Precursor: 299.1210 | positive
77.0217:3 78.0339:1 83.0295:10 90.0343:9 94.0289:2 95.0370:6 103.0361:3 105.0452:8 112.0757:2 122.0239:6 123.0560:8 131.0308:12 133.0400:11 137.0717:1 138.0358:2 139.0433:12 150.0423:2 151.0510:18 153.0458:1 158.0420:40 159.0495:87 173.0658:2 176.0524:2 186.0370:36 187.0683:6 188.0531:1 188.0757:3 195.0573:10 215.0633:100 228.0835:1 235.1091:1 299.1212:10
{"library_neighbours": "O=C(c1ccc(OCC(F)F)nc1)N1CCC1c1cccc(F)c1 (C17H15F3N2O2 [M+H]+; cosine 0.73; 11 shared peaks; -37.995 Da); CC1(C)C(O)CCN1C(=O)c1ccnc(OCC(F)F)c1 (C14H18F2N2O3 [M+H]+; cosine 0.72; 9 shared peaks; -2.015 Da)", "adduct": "[M+H]+", "neutral_mass": "298.1129", "formula": "C14H16F2N2O3", "fragments": "215.0633 C9H9F2N2O2+, 186.0370 C8H6F2NO2+, 159.0495 C7H7F2NO+, 158.0420 C7H6F2NO+, 139.0433 C7H6FNO+, 133.0400 C7H5N2O+, 105.0452 C6H5N2+, 90.0343 C6H4N+", "smiles": "O=C(c1ccnc(OCC(F)F)c1)N1CC(O)(C2CC2)C1", "instrument": "Bruker timsTOF Pro 2", "collision_energy": "40 eV", "ccs": "172.1"}
